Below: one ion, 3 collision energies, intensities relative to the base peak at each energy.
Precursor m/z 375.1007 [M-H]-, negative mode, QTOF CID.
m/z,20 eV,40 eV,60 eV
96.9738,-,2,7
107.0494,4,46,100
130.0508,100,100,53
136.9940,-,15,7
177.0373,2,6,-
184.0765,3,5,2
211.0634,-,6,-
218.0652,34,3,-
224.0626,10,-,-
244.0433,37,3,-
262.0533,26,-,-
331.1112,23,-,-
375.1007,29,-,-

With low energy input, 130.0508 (C5H8NO3-) is the prominent product ion; with high energy input, 107.0494 (C7H7O-) is.
formula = C18H20N2O5S
smiles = Cc1ccc(OCc2nc(CC(=O)N3CCOCC3C(=O)O)cs2)cc1
